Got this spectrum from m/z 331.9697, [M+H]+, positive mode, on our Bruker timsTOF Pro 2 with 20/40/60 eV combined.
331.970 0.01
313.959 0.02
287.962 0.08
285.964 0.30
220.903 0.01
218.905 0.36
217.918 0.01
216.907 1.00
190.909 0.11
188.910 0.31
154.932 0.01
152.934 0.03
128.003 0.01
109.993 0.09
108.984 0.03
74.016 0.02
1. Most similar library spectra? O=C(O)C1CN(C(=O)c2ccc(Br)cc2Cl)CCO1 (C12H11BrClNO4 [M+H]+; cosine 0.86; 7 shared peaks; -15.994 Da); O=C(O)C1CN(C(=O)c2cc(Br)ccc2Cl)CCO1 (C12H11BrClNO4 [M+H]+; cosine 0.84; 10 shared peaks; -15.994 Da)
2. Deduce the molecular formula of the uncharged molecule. C12H11BrClNO3
3. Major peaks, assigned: 285.964 C11H10BrClNO+; 216.907 C7H3BrClO+; 188.910 C6H3BrCl+
4. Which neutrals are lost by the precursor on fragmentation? CH2O2 (formic acid (or H2O + CO)) to 285.964
5. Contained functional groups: carboxylic acid, amide, benzene ring, aryl chloride, aryl bromide
6. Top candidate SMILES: O=C(NC1(C(=O)O)CCC1)c1cc(Br)ccc1Cl
